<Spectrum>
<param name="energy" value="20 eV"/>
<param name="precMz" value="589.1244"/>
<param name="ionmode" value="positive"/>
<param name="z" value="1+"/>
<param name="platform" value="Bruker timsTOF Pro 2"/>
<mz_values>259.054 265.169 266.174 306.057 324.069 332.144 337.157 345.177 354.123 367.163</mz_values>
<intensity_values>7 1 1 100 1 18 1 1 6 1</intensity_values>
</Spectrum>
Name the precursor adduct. [2M+Na]+. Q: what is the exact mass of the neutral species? 283.0678. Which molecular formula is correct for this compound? C13H14FNO3S. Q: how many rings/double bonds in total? 7.
